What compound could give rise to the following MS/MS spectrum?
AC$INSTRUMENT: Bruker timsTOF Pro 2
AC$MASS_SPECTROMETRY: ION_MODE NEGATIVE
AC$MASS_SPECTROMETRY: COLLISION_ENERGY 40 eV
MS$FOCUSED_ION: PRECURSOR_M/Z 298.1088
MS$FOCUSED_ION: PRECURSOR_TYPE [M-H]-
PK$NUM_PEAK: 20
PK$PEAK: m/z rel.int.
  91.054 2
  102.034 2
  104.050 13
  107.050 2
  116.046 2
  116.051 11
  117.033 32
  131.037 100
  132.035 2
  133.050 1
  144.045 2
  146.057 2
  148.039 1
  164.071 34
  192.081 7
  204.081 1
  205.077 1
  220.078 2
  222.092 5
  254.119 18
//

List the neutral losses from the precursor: CO2 (carbon dioxide) to 254.119. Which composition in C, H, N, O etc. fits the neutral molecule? C17H17NO4. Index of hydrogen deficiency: 10. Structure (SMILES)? c1cc(CNC(=O)C(OC)c2ccccc2)ccc1C(=O)O.
